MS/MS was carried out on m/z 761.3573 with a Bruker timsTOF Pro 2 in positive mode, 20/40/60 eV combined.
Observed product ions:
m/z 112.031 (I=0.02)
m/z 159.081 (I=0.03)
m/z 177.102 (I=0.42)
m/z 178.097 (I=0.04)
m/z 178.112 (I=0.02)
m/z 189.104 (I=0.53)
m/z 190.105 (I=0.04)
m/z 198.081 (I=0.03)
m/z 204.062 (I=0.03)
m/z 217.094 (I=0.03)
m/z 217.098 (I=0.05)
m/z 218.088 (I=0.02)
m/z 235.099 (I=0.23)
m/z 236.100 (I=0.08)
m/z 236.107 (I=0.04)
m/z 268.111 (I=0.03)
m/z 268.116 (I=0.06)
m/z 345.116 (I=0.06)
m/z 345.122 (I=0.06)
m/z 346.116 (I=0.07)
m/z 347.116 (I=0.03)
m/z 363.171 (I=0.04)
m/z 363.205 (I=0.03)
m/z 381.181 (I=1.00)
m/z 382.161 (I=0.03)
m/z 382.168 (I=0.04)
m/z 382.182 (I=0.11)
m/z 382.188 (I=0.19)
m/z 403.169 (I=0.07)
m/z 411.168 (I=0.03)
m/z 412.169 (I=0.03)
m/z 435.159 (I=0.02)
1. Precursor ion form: [2M+H]+
2. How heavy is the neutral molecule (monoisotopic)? 380.1736
3. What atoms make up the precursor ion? C44H49N4O8+
4. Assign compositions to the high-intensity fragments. 363.171 C22H23N2O3+; 236.107 C16H14NO+; 217.098 C12H13N2O2+; 189.104 C11H13N2O+; 177.102 C10H13N2O+
5. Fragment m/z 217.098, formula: C12H13N2O2+
6. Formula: C22H24N2O4
7. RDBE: 12
8. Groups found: amide, lactam, benzene ring
9. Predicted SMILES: CC1(C)Cc2cccc(OCC(=O)Nc3cccc(N4CCCC4=O)c3)c2O1
